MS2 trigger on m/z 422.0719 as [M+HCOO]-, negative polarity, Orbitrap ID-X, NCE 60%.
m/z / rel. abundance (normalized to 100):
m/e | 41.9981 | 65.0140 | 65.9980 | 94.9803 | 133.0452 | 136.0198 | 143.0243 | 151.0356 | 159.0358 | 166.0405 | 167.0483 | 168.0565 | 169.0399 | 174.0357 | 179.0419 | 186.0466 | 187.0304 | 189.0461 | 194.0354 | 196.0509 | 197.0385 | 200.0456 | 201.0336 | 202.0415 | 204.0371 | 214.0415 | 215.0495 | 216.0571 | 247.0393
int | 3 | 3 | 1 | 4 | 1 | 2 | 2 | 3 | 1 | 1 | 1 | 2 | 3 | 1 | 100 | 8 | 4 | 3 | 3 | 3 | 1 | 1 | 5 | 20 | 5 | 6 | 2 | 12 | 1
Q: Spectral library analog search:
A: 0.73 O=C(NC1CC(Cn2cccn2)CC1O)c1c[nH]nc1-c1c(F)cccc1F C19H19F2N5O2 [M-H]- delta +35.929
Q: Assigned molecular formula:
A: C18H14ClF2N3O2
Q: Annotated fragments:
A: 196.0509 C11H6N3O-; 194.0354 C11H4N3O-; 186.0466 C10H5FN3-; 179.0419 C9H5F2N2-; 65.0140 C3HN2-
Q: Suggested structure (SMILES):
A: O=C(NCC(O)c1cccc(Cl)c1)c1cn[nH]c1-c1c(F)cccc1F
